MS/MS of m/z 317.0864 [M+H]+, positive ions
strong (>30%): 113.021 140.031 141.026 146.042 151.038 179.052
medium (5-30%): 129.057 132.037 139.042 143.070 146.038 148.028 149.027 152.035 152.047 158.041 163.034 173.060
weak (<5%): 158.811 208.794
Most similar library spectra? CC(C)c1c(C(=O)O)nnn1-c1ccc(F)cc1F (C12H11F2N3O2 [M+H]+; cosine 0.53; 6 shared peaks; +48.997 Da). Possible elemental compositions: C16H19Cl2FO (-1.8 ppm), C12H14F2N4O2S (-4.5 ppm), C8H18FN4O4PS (+6.6 ppm), C9H20N2O6S2 (+9.0 ppm), C10H19F2N2O3PS (-9.8 ppm); 63 CHNOPSFCl formulas within 10 ppm. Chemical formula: C12H14F2N4O2S. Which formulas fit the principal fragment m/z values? 113.021 C6H3F2+. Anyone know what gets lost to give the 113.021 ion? C6H12N4O2S. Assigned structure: CC(C)(NS(C)(=O)=O)c1cn(-c2cccc(F)c2F)nn1. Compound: N-{2-[1-(2,3-difluorophenyl)-1H-1,2,3-triazol-4-yl]propan-2-yl}methanesulfonamide. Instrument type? Bruker timsTOF Pro 2. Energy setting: 60 eV.
